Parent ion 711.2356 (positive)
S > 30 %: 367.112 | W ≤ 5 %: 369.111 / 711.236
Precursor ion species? [2M+Na]+
Monoisotopic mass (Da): 344.1228
Which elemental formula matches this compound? C15H24N2O3S2
MS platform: Bruker timsTOF Pro 2
CE: 20 eV
Collision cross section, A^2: 259.4
